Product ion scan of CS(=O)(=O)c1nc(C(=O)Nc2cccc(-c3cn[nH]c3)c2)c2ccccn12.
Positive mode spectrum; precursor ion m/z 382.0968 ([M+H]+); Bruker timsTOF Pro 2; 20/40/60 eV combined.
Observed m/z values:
78.985:2[CH3O2S+] 90.034:3[C6H4N+] 104.037:5 105.045:2 116.037:7[C7H4N2+] 117.045:7[C7H5N2+] 144.032:6 145.040:9[C8H5N2O+] 223.018:100 225.015:6 382.097:4[C18H16N5O3S+]
